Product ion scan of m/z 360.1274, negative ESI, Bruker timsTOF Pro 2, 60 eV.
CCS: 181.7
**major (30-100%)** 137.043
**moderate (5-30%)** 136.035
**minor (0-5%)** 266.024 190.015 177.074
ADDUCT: [M+HCOO]-
NEUTRAL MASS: 315.1293
CANDIDATE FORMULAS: C18H21NO2S (-0.3 ppm), C13H24F3NS2 (-3.3 ppm), C12H27Cl2N3S (-3.4 ppm), C10H17F4N5O2 (-8.4 ppm); 41 CHNOPSFCl formulas within 10 ppm
FORMULA: C18H21NO2S
FRAGMENTS: 137.043 C8H9S-; 136.035 C8H8S-
SMILES: Cc1ccc(C)c(SCc2cccc(C(=O)NCCO)c2)c1
